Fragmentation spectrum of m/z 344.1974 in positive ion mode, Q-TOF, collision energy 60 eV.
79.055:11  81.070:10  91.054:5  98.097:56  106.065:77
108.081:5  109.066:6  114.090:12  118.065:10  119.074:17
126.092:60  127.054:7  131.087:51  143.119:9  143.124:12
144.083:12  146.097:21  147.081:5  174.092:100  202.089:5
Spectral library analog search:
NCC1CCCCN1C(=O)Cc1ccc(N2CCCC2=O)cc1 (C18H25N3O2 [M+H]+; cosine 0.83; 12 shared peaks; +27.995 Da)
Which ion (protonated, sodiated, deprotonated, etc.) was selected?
[M+H]+
Elemental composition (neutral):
C19H25N3O3
Identify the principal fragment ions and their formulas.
174.092 C11H12NO+, 131.087 C10H11+, 126.092 C7H12NO+, 106.065 C7H8N+, 98.097 C6H12N+
What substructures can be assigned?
amide, lactam, benzene ring, piperidine
Canonical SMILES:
CC1CCC(C(N)=O)CN1C(=O)Cc1ccc(N2CCCC2=O)cc1
Name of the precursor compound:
6-methyl-1-{2-[4-(2-oxopyrrolidin-1-yl)phenyl]acetyl}piperidine-3-carboxamide
